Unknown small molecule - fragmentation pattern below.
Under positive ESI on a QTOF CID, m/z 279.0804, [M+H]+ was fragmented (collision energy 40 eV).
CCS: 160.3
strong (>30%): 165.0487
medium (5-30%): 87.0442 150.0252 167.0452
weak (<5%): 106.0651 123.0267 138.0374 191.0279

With [M+H]+ as the ion type, we get M = 279.0804 - 1.0073 = 278.0731.
Of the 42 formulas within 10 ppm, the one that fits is C13H14N2O3S (+2.2 ppm, RDBE 8).
Diagnostic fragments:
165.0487 C8H9N2S+, loss of C5H6O3
150.0252 C7H6N2S+, loss of C6H9O3
87.0442 C4H7O2+, loss of C9H8N2OS
Give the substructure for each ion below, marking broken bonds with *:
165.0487 *Nc1nc2ccc(C)cc2s1
150.0252 *Nc1nc2ccc(*)cc2s1
87.0442 *CCCC(=O)O
So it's Cc1ccc2nc(NC(=O)CCCC(=O)O)sc2c1, which fits C13H14N2O3S.
